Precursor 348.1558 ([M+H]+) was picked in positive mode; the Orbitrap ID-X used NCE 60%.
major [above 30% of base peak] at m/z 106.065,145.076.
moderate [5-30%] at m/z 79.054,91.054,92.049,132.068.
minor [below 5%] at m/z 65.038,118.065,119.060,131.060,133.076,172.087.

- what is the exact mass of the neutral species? 347.1495
- Ion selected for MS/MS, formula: C18H18N7O+
- Assign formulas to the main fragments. 145.076 C9H9N2+; 132.068 C8H8N2+; 106.065 C7H8N+; 91.054 C7H7+; 79.054 C6H7+
- Any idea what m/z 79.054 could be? C6H7+
- Neutral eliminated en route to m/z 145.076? C9H9N5O
- Hallmark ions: 91.054 = benzyl/tropylium
- What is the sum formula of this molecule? C18H17N7O
- Index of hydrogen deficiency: 14
- Likely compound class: Benzenoids > Benzene and substituted derivatives > Phenylacetamides
- Annotated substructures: amide, benzene ring, imidazole
- Any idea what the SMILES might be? O=C(NCCc1nc2ccccc2[nH]1)C(c1ccccc1)n1cnnn1
